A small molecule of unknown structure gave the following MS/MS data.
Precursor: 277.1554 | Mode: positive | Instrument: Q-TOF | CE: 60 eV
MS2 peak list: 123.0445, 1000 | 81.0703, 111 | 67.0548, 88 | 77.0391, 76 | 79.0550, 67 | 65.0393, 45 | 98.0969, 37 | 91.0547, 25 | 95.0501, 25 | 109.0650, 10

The [M+H]+ assignment implies a neutral mass of 277.1554 - 1.0073 = 276.1481 Da.
With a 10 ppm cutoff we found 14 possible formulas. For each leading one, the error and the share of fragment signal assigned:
C8H20N8OS +0.2 ppm, 100%
C15H20N2O3 +2.6 ppm, 100%
C10H21ClN6O +5.7 ppm, 93%
C9H21N6O2P +6.4 ppm, 100%
C8H17FN8O2 +8.2 ppm, 100%
Candidate C15H20N2O3 preferred (+2.6 ppm, RDBE 7); candidates such as C8H20N8OS achieve the same coverage only with more heteroatom kinds.
Diagnostic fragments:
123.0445 C7H7O2+, loss of C8H14N2O
98.0969 C6H12N+, loss of C9H9NO3
81.0703 C6H9+, loss of C9H12N2O3
79.0550 C6H7+, loss of C9H14N2O3
77.0391 C6H5+, loss of C9H16N2O3
67.0548 C5H7+, loss of C10H14N2O3
65.0393 C5H5+, loss of C10H16N2O3
Structure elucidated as Cc1cc(C)c(C(=O)N2CC(=O)NC3CCCCC32)o1; its formula is C15H20N2O3.
